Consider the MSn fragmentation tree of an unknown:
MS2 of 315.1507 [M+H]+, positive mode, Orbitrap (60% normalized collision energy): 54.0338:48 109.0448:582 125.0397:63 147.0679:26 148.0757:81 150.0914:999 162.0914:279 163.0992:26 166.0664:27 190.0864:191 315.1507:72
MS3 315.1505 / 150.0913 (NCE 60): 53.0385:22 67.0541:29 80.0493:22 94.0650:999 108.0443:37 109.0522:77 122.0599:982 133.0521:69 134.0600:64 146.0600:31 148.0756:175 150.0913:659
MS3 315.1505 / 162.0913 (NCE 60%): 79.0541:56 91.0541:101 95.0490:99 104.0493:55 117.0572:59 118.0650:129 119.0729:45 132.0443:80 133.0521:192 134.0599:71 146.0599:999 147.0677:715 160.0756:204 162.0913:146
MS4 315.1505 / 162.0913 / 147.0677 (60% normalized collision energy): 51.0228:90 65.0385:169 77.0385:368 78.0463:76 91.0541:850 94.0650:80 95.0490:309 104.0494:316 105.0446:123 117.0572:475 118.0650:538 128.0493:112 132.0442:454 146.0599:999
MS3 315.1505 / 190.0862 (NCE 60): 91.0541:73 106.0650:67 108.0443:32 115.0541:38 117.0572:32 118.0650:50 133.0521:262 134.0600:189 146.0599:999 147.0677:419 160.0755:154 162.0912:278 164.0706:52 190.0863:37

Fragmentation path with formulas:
C18H20FN2O2+, minus C9H8FNO gives C9H12NO+
C18H20FN2O2+, minus C8H8FNO gives C10H12NO+, minus CH3 gives C9H9NO+
C18H20FN2O2+, minus C7H8FN gives C11H12NO2+
- What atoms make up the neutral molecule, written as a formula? C18H19FN2O2
- Deduced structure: O=C(COc1ccnc2c1CCCC2)NCc1ccccc1F
